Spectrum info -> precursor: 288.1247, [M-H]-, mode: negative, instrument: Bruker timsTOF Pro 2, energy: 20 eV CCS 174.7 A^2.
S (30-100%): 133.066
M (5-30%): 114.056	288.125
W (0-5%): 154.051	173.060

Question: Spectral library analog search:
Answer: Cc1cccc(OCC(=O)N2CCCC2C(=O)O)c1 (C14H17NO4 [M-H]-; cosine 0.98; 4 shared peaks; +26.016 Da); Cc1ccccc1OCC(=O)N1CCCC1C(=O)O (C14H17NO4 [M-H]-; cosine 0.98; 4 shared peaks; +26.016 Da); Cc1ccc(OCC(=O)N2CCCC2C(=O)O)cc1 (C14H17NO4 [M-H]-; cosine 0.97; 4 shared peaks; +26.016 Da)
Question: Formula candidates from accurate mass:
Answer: C16H19NO4 (+2.0 ppm), C10H20N5O3P (+5.5 ppm), C16H20ClN3 (-9.0 ppm); 22 CHNOPSFCl formulas within 10 ppm
Question: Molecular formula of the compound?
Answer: C16H19NO4
Question: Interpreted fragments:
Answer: 173.060 C11H9O2-, 154.051 C7H8NO3-, 133.066 C9H9O-, 114.056 C5H8NO2-
Question: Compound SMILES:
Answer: O=C(O)C1CCCN1C(=O)COc1ccc2c(c1)CCC2
